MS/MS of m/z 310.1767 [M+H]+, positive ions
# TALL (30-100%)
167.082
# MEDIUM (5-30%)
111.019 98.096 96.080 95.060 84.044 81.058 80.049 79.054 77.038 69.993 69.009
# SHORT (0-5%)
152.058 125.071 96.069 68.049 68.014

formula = C15H23N3O4
fragments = 167.082 C8H11N2O2+, 84.044 C4H6NO+, 69.993 C2NO2+
smiles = CC1CN(C(=O)C(=O)Nc2cc(C(C)(C)C)on2)CC(C)O1
instrument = Bruker timsTOF Pro 2
collision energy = 60 eV
ccs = 182.6
